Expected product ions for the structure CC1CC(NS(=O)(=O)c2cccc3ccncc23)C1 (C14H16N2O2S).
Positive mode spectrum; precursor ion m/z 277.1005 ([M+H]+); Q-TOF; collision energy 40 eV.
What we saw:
ABUNDANT (> 30 %): m/z 129.058 209.039
LESS ABUNDANT (5–30 %): m/z 146.061 145.053
LOW ABUNDANCE (≤ 5 %): m/z 128.050 211.035 145.076 117.058 277.101
Ion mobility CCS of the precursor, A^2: 164.9
